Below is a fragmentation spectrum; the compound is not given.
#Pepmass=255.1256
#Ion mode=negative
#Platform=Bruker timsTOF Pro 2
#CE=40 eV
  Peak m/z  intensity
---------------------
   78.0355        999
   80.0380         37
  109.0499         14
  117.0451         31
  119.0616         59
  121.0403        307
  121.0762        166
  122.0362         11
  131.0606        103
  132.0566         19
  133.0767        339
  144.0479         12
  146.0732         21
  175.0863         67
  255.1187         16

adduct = [M-H]-
formula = C14H16N4O
smiles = O=C(NCC1CCn2ccnc2C1)c1ccncc1
